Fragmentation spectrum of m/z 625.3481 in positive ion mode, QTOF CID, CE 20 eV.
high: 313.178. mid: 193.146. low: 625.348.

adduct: [2M+H]+
formula: C16H20N6O
smiles: O=C(Nc1cccnc1)N1CCC(c2nnc3n2CCC3)CC1
name: N-(pyridin-3-yl)-4-{5H,6H,7H-pyrrolo[2,1-c][1,2,4]triazol-3-yl}piperidine-1-carboxamide
